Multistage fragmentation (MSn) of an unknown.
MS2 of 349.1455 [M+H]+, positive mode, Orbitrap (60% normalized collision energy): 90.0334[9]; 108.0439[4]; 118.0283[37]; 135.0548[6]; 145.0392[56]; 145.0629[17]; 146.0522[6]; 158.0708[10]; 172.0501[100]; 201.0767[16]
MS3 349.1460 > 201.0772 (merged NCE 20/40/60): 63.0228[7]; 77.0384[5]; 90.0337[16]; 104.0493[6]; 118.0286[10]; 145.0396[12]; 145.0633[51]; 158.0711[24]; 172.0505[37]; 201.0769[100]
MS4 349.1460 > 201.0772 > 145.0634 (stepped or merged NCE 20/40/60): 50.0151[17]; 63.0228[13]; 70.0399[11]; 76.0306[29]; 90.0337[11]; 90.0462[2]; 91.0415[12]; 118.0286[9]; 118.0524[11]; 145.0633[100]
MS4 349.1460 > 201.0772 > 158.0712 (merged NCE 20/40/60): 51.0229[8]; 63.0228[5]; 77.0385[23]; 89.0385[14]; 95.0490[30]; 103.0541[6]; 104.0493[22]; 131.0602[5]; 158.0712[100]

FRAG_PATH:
C20H18FN4O+ -(C10H9F)-> C10H9N4O+ -(C2H2NO)-> C8H7N3+
C20H18FN4O+ -(C10H9F)-> C10H9N4O+ -(CHNO)-> C9H8N3+
- From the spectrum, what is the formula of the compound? C20H17FN4O
- Structure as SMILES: O=C(c1ccc(-n2cncn2)cc1)N1CC=C(c2ccc(F)cc2)CC1
